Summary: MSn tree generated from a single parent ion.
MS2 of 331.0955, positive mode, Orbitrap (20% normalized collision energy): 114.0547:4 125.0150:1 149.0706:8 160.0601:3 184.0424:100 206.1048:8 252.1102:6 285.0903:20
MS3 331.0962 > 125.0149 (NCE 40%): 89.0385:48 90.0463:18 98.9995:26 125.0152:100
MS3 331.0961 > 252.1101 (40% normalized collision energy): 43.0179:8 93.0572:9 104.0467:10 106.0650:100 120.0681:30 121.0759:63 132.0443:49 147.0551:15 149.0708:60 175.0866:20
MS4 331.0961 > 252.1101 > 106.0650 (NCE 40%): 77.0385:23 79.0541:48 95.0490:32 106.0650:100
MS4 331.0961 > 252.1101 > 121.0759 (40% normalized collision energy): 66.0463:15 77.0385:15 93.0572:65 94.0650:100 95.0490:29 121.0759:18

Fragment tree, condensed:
C13H19N2O6S+ -(CH3O2S)-> C12H16N2O4+ -(C5H8NO4)-> C7H8N+
C13H19N2O6S+ -(CH3O2S)-> C12H16N2O4+ -(C5H7O4)-> C7H9N2+
Which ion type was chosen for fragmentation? [M+H]+
Q: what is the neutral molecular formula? C13H18N2O6S
Compound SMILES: COC(C)(C(=O)O)C(=O)NCc1ccccc1NS(C)(=O)=O
